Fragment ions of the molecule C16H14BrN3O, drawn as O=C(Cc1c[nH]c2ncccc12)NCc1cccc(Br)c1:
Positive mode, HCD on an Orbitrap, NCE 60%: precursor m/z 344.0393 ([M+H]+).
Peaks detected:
STRONG | 131.0603 [C8H7N2+]
MEDIUM | 168.9648 [C7H6Br+]	132.0681 [C8H8N2+]	159.0552 [C9H7N2O+]	133.0759 [C8H9N2+]
WEAK | 344.0395 [C16H15BrN3O+]
